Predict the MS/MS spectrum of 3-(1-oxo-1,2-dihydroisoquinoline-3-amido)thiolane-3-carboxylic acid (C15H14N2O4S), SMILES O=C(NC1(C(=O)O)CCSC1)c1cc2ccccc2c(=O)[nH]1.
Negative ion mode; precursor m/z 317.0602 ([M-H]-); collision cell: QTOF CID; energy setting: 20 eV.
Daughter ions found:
	[144.0457]=6
	[227.0831]=100
	[239.0829]=21
	[273.0704]=12
	[317.0604]=7
Collision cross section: 172.8
